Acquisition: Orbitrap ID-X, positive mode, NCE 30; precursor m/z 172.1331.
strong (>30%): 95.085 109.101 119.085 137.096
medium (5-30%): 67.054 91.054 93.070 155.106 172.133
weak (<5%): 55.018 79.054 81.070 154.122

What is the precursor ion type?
[M+H]+
What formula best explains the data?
C9H17NO2
Major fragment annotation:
155.106 C9H15O2+; 137.096 C9H13O+; 119.085 C9H11+; 109.101 C8H13+; 95.085 C7H11+; 93.070 C7H9+; 91.054 C7H7+; 67.054 C5H7+
In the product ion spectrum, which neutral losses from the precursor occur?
H3N (ammonia) to 155.106
Candidate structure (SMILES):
NC1CCCCC1CCC(=O)O
